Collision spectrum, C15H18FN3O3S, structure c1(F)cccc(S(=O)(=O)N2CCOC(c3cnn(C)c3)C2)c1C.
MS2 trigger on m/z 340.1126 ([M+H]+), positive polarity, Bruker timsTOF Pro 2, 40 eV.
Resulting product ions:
MZ=136.0871|INT=100.0 MZ=109.0449|INT=52.6 MZ=167.1058|INT=32.6 MZ=111.0552|INT=19.7 MZ=95.0603|INT=18.1 MZ=109.0760|INT=17.6 MZ=107.0606|INT=14.6 MZ=84.0440|INT=9.3 MZ=83.0603|INT=8.0 MZ=166.0982|INT=7.3 MZ=125.0708|INT=6.8 MZ=123.0791|INT=5.9 MZ=121.0758|INT=5.6 MZ=173.0062|INT=5.4 MZ=105.0443|INT=4.9 MZ=119.0604|INT=4.5
Collision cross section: 174.6
